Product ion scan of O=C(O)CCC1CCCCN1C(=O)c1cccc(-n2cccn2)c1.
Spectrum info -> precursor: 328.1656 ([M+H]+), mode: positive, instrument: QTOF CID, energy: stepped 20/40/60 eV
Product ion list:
  [116.0503,19] "C8H6N+"
  [117.0474,7]
  [140.1078,10] "C8H14NO+"
  [142.0534,8] "C9H6N2+"
  [143.0613,44] "C9H7N2+"
  [171.0562,100] "C10H7N2O+"
  [328.1661,15] "C18H22N3O3+"
Collision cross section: 176.3
